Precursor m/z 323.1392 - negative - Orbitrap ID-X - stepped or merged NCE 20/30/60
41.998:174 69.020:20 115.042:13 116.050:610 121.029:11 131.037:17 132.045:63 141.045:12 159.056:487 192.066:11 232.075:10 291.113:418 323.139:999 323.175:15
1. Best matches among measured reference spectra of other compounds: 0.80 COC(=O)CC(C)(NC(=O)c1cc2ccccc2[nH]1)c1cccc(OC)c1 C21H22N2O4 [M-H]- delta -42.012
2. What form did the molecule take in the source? [M-H]-
3. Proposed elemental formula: C19H20N2O3
4. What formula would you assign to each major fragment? 291.113 C18H15N2O2-, 159.056 C9H7N2O-, 116.050 C8H6N-, 41.998 CNO-
5. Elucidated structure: COc1cccc(C(CNC(=O)c2cc3ccccc3[nH]2)OC)c1
